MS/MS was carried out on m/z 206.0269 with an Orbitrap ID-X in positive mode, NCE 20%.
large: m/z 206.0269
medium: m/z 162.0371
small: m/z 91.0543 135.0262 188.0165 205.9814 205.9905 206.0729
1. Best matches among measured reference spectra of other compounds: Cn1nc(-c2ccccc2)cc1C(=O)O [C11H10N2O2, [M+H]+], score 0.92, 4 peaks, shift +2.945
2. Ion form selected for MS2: [M+H]+
3. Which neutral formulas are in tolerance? C10H7NO2S (-0.6 ppm), C8HF2N5 (-1.8 ppm), C5H8ClN5S (+3.6 ppm), C7H5F2NO4 (+4.7 ppm); 5 CHNOPSFCl formulas within 5 ppm
4. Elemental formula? C10H7NO2S
5. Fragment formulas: 162.0371 C9H8NS+
6. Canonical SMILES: O=C(O)c1ccc(-c2cscn2)cc1
